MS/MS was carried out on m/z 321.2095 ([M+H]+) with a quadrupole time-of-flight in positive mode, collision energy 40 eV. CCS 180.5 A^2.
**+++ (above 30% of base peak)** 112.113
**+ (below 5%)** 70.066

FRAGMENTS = 112.113 C7H14N+
FORMULA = C17H25FN4O
RDBE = 7
SMILES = CC1CCN(CC(=O)N2CCN(c3ccc(F)cn3)CC2)CC1
